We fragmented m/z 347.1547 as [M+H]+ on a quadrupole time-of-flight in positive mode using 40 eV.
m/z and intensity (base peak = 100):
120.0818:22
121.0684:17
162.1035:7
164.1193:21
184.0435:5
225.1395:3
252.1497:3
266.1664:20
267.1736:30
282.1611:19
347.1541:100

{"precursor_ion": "C17H23N4O2S+", "fragments": "267.1736 C17H21N3+, 266.1664 C17H20N3+, 184.0435 C8H10NO2S+, 164.1193 C9H14N3+, 162.1035 C9H12N3+, 120.0818 C8H10N+", "formula": "C17H22N4O2S", "groups": "aniline nitrogen; sulfonamide; benzene ring; pyrimidine", "smiles": "Cc1nc2c(c(NCc3ccc(S(N)(=O)=O)c(C)c3)n1)CCCC2"}
